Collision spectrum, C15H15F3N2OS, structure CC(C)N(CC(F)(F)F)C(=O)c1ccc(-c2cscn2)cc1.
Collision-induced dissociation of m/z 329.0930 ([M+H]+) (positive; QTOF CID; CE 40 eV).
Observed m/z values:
[
91.0545  4.9
106.0102  33.0 = C3H2F2NO+
126.0167  12.4 = C3H3F3NO+
135.0269  15.2
160.0223  10.5
162.0380  100.0
164.0343  5.8
188.0174  36.4 = C10H6NOS+
190.0154  2.7
267.0396  5.2 = C12H9F2N2OS+
269.0357  4.0 = C12H8F3N2S+
287.0461  15.3 = C12H10F3N2OS+
]
CCS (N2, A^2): 171.3
